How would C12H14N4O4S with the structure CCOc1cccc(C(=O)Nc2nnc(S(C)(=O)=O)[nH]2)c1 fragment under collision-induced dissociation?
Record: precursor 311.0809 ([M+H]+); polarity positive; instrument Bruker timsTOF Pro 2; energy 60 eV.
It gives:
77.040(100) = C6H5+
91.055(65) = C7H7+
92.027(9)
93.034(73) = C6H5O+
103.055(15) = C8H7+
121.030(30) = C7H5O2+
121.066(60) = C8H9O+
149.061(36) = C9H9O2+
CCS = 176.7
